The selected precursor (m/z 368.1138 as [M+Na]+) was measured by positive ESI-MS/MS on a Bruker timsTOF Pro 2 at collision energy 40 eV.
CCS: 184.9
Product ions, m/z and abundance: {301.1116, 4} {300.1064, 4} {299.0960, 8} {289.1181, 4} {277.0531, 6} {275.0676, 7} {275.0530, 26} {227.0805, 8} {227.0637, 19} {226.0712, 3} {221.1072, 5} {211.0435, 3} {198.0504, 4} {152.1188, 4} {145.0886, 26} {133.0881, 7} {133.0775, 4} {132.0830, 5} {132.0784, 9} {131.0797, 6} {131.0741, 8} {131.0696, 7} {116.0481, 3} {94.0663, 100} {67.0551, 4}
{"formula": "C18H20ClN3O2", "smiles": "CN(Cc1cccn1C)C(=O)c1cc(N2CCCC2=O)ccc1Cl"}
